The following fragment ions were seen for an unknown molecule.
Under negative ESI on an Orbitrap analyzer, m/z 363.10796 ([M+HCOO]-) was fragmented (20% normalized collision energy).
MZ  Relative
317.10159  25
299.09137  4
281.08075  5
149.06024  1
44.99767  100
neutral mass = 318.1103
fragments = 317.10159 C17H17O6-, 299.09137 C17H15O5-, 281.08075 C17H13O4-
neutral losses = CH2O2 (formic acid from the adduct) to 317.10159
formula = C17H18O6
groups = alcohol; benzene ring
smiles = O=c1cc(CCc2ccccc2)oc2c1C(O)C(O)C(O)C2O
name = Agarotetrol
